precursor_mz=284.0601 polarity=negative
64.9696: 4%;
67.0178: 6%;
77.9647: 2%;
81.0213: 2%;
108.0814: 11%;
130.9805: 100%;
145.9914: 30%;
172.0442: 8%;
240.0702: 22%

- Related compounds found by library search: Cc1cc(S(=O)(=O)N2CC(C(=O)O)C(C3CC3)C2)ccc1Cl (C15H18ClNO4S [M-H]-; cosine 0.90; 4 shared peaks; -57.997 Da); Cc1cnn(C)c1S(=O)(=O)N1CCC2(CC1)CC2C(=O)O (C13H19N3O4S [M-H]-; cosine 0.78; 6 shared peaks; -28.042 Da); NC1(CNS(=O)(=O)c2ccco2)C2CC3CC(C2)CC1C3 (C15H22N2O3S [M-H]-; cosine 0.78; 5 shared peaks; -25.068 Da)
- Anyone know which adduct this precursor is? [M-H]-
- Which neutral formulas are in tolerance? C12H15NO5S (+1.0 ppm), C8H9ClFN9 (+7.1 ppm), C12H12FNO6 (+8.8 ppm); 36 CHNOPSFCl formulas within 10 ppm
- So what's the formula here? C12H15NO5S
- What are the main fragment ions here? 240.0702 C11H14NO3S-, 172.0442 C7H10NO2S-, 145.9914 C4H4NO3S-, 130.9805 C4H3O3S-, 108.0814 C7H10N-, 67.0178 C4H3O-, 64.9696 HO2S-
- Can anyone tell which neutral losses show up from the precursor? CO2 (carbon dioxide) to 240.0702
- Proposed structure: O=C(O)C12CCCC1CN(S(=O)(=O)c1ccoc1)C2
- Structure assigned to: (3aS,6aR)-2-(furan-3-sulfonyl)-octahydrocyclopenta[c]pyrrole-3a-carboxylic acid
- MS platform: Bruker timsTOF Pro 2
- CE: 40 eV
- CCS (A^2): 169.4
